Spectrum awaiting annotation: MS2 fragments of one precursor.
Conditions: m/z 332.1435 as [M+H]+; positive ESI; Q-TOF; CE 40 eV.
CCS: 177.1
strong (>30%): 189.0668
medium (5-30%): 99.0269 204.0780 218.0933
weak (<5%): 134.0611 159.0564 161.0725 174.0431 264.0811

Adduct [M+H]+ -> M = 332.1435 - 1.0073 = 331.1362 Da
formula_candidates=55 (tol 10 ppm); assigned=C17H21N3O2S; error=+2.3 ppm; rdbe=9
Proposed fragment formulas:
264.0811 C12H14N3O2S+, loss of C5H8
218.0933 C11H12N3O2+, loss of C6H10S
204.0780 C10H10N3O2+, loss of C7H12S
189.0668 C10H9N2O2+, loss of C7H13NS
159.0564 C9H7N2O+, loss of C8H15NOS
99.0269 C5H7S+, loss of C12H15N3O2
Result: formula C17H21N3O2S, SMILES COC(=O)c1cnc2c(CN3CCSCC3C3CC3)cccn12
